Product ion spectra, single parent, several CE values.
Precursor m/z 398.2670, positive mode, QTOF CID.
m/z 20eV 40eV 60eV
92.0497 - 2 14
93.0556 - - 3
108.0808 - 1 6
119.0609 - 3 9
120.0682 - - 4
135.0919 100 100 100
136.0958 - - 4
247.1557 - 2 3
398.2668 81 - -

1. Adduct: [M+H]+
2. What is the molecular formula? C21H31N7O
3. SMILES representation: CN(C)c1ccncc1CNC1CCCN(c2cc(N3CCOCC3)ncn2)C1
